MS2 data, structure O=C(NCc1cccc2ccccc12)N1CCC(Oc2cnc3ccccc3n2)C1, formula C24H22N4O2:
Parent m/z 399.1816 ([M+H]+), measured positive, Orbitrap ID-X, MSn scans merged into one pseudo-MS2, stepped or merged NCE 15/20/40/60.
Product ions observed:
63.0229:7 65.0385:7 70.0649:11[C4H8N+] 89.0385:10 91.0541:7[C7H7+] 115.0541:73 141.0697:100[C11H9+] 399.1818:6[C24H23N4O2+]
